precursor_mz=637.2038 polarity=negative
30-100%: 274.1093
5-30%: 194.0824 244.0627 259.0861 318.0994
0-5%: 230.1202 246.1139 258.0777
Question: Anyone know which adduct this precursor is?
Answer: [2M-H]-
Question: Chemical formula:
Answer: C16H17NO6
Question: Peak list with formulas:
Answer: 318.0994 C16H16NO6-; 274.1093 C15H16NO4-; 258.0777 C14H12NO4-; 246.1139 C14H16NO3-; 244.0627 C13H10NO4-; 230.1202 C14H16NO2-; 194.0824 C10H12NO3-
Question: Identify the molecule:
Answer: 5-{[(3,5-dimethoxy-4-methylphenyl)formamido]methyl}furan-2-carboxylic acid
Question: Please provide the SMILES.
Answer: O=C(O)c1ccc(CNC(=O)c2cc(OC)c(C)c(OC)c2)o1
Question: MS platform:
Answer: Bruker timsTOF Pro 2
Question: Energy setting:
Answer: 40 eV
Question: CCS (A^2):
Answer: 251.5
